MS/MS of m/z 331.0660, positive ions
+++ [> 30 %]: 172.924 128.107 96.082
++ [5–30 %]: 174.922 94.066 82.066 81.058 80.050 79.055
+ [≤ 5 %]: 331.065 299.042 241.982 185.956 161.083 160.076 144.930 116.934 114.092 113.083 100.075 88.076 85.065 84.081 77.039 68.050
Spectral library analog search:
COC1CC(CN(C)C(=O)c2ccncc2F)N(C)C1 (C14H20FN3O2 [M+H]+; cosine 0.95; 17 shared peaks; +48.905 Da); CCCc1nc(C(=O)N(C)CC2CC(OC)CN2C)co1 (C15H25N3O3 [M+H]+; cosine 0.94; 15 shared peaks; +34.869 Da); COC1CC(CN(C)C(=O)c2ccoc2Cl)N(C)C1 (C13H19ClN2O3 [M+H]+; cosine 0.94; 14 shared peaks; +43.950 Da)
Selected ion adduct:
[M+H]+
Q: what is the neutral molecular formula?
C13H19BrN2O3
Canonical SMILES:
COC1CC(CN(C)C(=O)c2coc(Br)c2)N(C)C1
Instrument:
Bruker timsTOF Pro 2
CE:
40 eV
CCS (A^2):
165.7
